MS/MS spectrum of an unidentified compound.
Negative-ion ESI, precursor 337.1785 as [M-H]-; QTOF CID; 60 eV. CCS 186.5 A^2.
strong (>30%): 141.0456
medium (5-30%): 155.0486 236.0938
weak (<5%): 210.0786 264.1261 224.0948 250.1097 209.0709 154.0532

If [M-H]- is correct, the neutral compound is 337.1785 + 1.0073 = 338.1858 Da.
For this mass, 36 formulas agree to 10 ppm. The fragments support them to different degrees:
C18H22N6O +0.8 ppm, 100%
C15H23FN6O2 -2.6 ppm, 87%
C16H27N4O2P -4.1 ppm, 98%
C18H27FN2OS +8.8 ppm, 88%
C15H26N6OS -9.2 ppm, 81%
Preferred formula C18H22N6O -- +0.8 ppm, RDBE 11, strongest fragment support.
Given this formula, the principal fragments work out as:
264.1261 C15H14N5-, loss of C3H7NO
250.1097 C14H12N5-, loss of C4H9NO
236.0938 C13H10N5-, loss of C5H11NO
224.0948 C12H10N5-, loss of C6H11NO
210.0786 C11H8N5-, loss of C7H13NO
Assign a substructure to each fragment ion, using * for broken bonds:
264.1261 *C1CCCN(c2nnc(-c3c[nH]c4ccccc34)n2*)C1
210.0786 *N(*)c1nnc(-c2c[nH]c3ccccc23)n1C
Identification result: 2-{1-[5-(1H-indol-3-yl)-4-methyl-4H-1,2,4-triazol-3-yl]piperidin-3-yl}acetamide (C18H22N6O) with SMILES Cn1c(-c2c[nH]c3ccccc23)nnc1N1CCCC(CC(N)=O)C1.
